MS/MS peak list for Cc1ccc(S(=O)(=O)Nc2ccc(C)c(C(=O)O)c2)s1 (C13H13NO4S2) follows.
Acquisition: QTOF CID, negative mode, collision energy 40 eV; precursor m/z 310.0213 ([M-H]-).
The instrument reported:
m/z 96.004 (17)[C5H4S-] 97.012 (100)[C5H5S-] 105.059 (30)[C7H7N-] 106.067 (15)[C7H8N-] 111.015 (30) 160.974 (22)[C5H5O2S2-] 169.021 (3)[C7H7NO2S-] 175.984 (8)[C5H6NO2S2-] 202.068 (4) 266.031 (33)[C12H12NO2S2-] 310.020 (4)[C13H12NO4S2-]
